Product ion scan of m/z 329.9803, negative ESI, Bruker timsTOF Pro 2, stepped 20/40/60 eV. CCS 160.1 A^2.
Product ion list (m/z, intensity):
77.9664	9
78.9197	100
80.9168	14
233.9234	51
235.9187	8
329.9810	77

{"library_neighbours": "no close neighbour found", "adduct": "[M-H]-", "formula": "C12H14BrNO3S", "fragments": "233.9234 C6H5BrNO2S-; 78.9197 Br-; 77.9664 NO2S-", "diagnostic_ions": "78.9197 = bromide", "smiles": "c1(Br)ccccc1S(=O)(=O)NC1C=CC(CO)C1"}
